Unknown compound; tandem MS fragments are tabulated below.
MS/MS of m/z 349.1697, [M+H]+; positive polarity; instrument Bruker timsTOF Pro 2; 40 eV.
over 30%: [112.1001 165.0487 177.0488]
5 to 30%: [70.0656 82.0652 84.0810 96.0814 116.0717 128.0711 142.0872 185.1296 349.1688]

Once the [M+H]+ adduct is accounted for, M = 349.1697 - 1.0073 = 348.1624 Da.
57 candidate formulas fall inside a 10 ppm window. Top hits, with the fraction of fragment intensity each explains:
C17H24N4O2S +1.2 ppm, 97%
C16H26ClFN2O3 +2.4 ppm, 97%
C15H26FN2O4P +2.9 ppm, 97%
C10H24F3N6O2P -7.5 ppm, 97%
Parsimony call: C17H24N4O2S (+1.2 ppm, RDBE 8) beats C16H26ClFN2O3, which covers the fragments equally but needs more heteroatom kinds.
Reading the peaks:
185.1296 C9H17N2O2+, loss of C8H8N2S
177.0488 C9H9N2S+, loss of C8H16N2O2
165.0487 C8H9N2S+, loss of C9H16N2O2
142.0872 C7H12NO2+, loss of C10H13N3S
128.0711 C6H10NO2+, loss of C11H15N3S
112.1001 C6H12N2+, loss of C11H13N2O2S
84.0810 C5H10N+, loss of C12H15N3O2S
Compound: COC(=O)CN1CCCN(Cc2c(C3CC3)nc3sccn23)CC1; Formula: C17H24N4O2S
